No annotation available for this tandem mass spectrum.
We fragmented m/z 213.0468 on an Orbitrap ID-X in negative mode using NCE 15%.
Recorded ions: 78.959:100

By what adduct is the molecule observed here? [M-H]-. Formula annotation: C5H15N2O3PS. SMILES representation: NCCCNCCSP(=O)(O)O. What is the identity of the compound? amifostine.
